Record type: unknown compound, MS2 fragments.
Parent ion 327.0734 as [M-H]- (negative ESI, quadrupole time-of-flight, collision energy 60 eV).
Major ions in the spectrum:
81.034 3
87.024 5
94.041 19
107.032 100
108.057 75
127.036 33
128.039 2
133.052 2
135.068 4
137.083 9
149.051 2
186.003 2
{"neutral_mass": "328.0806", "precursor_ion": "C13H13F2N4O2S-", "formula": "C13H14F2N4O2S", "rdbe": "8", "groups": "sulfonamide, benzene ring, pyrrolidine, aryl fluoride", "smiles": "c1(C2CCN(S(=O)(=O)c3cc(C)c(F)cc3F)C2)nnc[nH]1"}
